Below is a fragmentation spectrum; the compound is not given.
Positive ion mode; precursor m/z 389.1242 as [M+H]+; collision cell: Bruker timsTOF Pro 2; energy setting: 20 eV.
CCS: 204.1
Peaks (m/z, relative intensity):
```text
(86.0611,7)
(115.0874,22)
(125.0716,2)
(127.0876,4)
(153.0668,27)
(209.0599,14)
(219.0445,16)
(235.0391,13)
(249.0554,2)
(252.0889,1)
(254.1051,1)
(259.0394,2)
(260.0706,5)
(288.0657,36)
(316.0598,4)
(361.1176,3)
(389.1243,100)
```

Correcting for [M+H]+, the parent compound comes out at 389.1242 - 1.0073 = 388.1169 Da.
For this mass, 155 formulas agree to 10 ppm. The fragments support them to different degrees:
C11H14F2N10O4 +0.4 ppm, 100%
C21H16N4O4 -0.6 ppm, 100%
C16H17ClN8O2 +1.6 ppm, 100%
C16H17ClN8O2 and C21H16N4O4 tie on the fragments. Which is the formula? C16H17ClN8O2 (+1.6 ppm, RDBE 12).
Subformula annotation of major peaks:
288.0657 C13H11ClN5O+, loss of C3H7N3O
260.0706 C12H11ClN5+, loss of C4H7N3O2
235.0391 C10H8ClN4O+, loss of C6H10N4O
86.0611 C4H8NO+, loss of C12H10ClN7O
Assign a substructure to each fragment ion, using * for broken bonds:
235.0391 *C(=O)Nc1ccc(-c2n[nH]c(C)n2)c(Cl)c1
86.0611 *CC(=O)N(C)C
In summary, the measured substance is Cc1nc(-c2ccc(NC(=O)c3cn(CC(=O)N(C)C)nn3)cc2Cl)n[nH]1, of composition C16H17ClN8O2.
